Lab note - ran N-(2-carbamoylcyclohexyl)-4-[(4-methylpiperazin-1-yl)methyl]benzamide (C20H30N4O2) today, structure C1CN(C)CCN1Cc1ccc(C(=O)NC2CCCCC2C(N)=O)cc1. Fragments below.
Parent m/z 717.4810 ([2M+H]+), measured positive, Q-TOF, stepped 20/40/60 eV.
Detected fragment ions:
High (above 30% of base peak) at m/z 359.2446 [C20H31N4O2+].
Mid (5-30%) at m/z 259.1450 [C15H19N2O2+]	342.2182 [C20H28N3O2+].
Low (below 5%) at m/z 217.1352 [C13H17N2O+].
